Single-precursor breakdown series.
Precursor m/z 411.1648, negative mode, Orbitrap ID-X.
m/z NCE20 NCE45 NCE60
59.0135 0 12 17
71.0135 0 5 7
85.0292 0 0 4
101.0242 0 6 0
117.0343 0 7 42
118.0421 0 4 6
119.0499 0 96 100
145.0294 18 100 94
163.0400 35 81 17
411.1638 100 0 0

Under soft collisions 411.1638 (C20H27O9-) leads; under hard collisions 119.0499 (C8H7O-) leads.
1. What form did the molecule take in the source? [M-H]-
2. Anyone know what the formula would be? C20H28O9
3. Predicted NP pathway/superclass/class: Shikimates and Phenylpropanoids / Phenylpropanoids (C6-C3)
4. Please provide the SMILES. CC(CC(C)OC1OC(CO)C(O)C(O)C1O)OC(=O)C=Cc1ccc(O)cc1
5. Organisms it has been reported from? Vaccinium myrtillus
